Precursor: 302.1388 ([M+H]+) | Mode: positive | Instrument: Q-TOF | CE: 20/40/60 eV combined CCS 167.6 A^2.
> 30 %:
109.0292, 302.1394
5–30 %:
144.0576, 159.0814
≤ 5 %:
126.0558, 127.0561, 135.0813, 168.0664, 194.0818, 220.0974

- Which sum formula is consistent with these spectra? C17H19NO4
- Which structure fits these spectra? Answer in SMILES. COc1cccc(C2CC(O)CN2C(=O)c2ccoc2C)c1
